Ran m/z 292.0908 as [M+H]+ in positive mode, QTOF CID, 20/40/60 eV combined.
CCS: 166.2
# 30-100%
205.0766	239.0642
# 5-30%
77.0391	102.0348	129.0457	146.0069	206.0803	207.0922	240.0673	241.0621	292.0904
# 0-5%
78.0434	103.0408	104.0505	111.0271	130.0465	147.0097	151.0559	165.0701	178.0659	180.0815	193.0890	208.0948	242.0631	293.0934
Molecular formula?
C17H13N3S
Substructure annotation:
nitrile; thioether; benzene ring
Translate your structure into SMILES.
N#CCCSc1nnc(-c2ccccc2)c2ccccc12
